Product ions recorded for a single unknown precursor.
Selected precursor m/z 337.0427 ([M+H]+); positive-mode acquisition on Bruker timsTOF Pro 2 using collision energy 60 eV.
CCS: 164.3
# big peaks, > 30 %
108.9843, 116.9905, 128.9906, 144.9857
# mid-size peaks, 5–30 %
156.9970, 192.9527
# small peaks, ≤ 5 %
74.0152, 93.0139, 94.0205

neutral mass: 336.0347
precursor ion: C12H15ClFN2O4S+
formula: C12H14ClFN2O4S
rdbe: 6
smiles: COC1CC(C(N)=O)N(S(=O)(=O)c2c(F)cccc2Cl)C1
